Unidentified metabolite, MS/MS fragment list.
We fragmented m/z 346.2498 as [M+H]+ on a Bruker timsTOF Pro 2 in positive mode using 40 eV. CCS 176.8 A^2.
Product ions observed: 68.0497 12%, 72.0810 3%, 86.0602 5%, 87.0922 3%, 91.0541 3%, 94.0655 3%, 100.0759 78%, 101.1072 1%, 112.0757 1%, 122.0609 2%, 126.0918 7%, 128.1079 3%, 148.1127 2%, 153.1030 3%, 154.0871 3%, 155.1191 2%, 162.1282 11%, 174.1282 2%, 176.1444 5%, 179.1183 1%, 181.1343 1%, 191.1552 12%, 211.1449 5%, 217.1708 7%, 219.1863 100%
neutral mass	345.2416
fragments	219.1863 C14H23N2+; 191.1552 C12H19N2+; 100.0759 C5H10NO+
formula	C20H31N3O2
rdbe	7
smiles	C1(OC)CNC(C(=O)N2CCCN(CCCc3ccccc3)CC2)C1
